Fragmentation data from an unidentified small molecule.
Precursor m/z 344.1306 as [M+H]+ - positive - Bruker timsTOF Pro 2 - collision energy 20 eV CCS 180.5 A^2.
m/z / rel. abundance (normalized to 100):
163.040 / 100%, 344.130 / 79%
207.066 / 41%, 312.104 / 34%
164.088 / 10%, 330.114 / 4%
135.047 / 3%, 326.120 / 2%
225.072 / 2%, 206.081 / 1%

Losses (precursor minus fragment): CH4O (methanol) to 312.104. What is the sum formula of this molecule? C19H18FNO4. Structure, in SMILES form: COC(=O)c1cccc(C(=O)N2CCOC(c3ccccc3F)C2)c1.
